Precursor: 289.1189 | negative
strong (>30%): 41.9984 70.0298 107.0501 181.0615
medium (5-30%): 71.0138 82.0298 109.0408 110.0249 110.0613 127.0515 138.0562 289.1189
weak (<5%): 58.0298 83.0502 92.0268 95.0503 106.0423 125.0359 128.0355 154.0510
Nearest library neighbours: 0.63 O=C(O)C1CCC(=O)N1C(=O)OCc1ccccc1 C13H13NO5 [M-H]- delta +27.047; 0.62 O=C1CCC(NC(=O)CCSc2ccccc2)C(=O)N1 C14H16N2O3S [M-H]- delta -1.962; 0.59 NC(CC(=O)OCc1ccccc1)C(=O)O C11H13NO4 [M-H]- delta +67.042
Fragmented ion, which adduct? [M-H]-
Q: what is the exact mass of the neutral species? 290.1267
What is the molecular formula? C15H18N2O4
Precursor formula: C15H17N2O4-
Output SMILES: Cc1ccc(OCCC(=O)NC2CCC(=O)NC2=O)cc1
MS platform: Orbitrap ID-X, MSn scans merged into one pseudo-MS2
Energy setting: merged NCE 15/20/40/60
